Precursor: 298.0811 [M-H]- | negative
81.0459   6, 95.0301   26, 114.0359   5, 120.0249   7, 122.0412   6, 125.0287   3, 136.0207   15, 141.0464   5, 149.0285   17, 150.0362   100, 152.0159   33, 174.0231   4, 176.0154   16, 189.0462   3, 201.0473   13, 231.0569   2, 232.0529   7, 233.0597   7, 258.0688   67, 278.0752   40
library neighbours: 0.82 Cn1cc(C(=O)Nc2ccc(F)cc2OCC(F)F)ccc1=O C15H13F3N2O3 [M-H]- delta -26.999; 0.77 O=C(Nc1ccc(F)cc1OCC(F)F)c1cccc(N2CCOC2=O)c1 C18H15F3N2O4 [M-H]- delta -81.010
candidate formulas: C13H12F3N3O2 (+0.7 ppm), C11H17N5OS2 (+3.1 ppm), C9H19FN3O3PS (+5.0 ppm); 38 CHNOPSFCl formulas within 10 ppm
formula: C13H12F3N3O2
groups: amide; benzene ring; pyrazole; aryl fluoride
smiles: Cn1cc(C(=O)Nc2ccc(F)cc2OCC(F)F)cn1
instrument: Bruker timsTOF Pro 2
collision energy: 20/40/60 eV combined
ccs: 162.7
